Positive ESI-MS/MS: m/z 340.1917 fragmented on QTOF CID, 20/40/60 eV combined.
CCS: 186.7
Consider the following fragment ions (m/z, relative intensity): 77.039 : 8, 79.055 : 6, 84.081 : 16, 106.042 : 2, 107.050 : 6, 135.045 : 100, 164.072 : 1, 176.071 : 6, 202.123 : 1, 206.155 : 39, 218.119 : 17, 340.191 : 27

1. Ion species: [M+H]+
2. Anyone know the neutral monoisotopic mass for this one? 339.1834
3. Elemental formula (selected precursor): C21H26NO3+
4. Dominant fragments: 218.119 C13H16NO2+; 206.155 C13H20NO+; 176.071 C10H10NO2+; 135.045 C8H7O2+; 107.050 C7H7O+; 84.081 C5H10N+; 79.055 C6H7+; 77.039 C6H5+
5. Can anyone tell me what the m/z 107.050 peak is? C7H7O+
6. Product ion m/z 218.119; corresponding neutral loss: C8H10O
7. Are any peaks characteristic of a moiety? 84.081 = tetrahydropyridinium (piperidine type); 77.039 = phenyl
8. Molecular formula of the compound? C21H25NO3
9. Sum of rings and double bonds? 10
10. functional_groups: amide, phenol, benzene ring, piperidine
11. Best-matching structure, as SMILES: c1(O)c(C)cccc1C(=O)N1CCC(Oc2c(C)cccc2C)CC1
